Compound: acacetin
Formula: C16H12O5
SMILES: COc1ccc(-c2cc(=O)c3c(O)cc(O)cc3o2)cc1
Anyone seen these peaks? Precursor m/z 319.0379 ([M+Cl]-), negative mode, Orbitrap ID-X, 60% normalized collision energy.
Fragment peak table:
TALL (above 30% of base peak): m/z 268.0367
MEDIUM (5-30%): m/z 107.0133 151.0030 211.0390 239.0340 240.0420
SHORT (below 5%): m/z 63.0235 83.0134 196.0526 267.0284
